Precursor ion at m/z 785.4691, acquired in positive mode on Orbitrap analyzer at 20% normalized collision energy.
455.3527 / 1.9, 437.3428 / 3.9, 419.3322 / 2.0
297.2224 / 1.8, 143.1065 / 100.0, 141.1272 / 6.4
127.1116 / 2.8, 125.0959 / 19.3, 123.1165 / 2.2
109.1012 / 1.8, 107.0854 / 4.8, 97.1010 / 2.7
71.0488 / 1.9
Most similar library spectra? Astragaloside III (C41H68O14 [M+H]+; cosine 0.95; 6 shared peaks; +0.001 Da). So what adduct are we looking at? [M+H]+. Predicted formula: C41H68O14. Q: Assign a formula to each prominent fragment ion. 437.3428 C30H45O2+; 143.1065 C8H15O2+; 141.1272 C9H17O+; 125.0959 C8H13O+; 107.0854 C8H11+. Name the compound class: Steroids and steroid derivatives / Steroidal glycosides. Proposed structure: CC(C)(O)C1CCC(C)(C2C(O)CC3(C)C4CC(OC5OC(CO)C(O)C(O)C5O)C5C(C)(C)C(OC6OCC(O)C(O)C6O)CCC56CC46CCC23C)O1. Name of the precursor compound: Astragaloside IV. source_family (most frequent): Fabaceae.
